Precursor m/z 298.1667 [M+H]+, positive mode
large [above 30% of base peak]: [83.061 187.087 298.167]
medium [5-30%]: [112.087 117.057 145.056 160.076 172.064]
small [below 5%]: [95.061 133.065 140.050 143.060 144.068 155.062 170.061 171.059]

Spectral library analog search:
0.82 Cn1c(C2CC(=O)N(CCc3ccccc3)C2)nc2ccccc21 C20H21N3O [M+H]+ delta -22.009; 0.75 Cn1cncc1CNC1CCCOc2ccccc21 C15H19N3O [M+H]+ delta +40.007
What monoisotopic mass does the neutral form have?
297.1590
Formula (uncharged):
C16H19N5O
Structural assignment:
COc1ccc(-c2n[nH]cc2CNCc2cncn2C)cc1
MS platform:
Bruker timsTOF Pro 2
Energy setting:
stepped 20/40/60 eV
Collision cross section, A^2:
166.0
